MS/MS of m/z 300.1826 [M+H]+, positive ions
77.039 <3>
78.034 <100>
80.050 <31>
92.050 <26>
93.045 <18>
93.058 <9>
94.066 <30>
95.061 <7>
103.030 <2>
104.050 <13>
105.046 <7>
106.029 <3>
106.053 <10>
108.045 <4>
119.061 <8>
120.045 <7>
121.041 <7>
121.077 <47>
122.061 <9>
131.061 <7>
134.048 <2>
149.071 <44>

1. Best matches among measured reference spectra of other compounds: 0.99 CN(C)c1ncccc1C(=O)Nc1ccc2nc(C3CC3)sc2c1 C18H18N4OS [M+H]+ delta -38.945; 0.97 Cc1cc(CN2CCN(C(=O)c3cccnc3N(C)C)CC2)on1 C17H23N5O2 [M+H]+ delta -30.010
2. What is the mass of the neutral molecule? 299.1746
3. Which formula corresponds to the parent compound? C16H21N5O
4. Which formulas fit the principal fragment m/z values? 149.071 C8H9N2O+; 121.077 C7H9N2+; 94.066 C6H8N+; 80.050 C5H6N+; 78.034 C5H4N+
5. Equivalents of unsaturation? 9
6. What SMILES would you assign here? CN(C)c1ncccc1C(=O)N1CCCC(n2cccn2)C1
7. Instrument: Bruker timsTOF Pro 2
8. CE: 60 eV
9. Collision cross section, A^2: 161.9
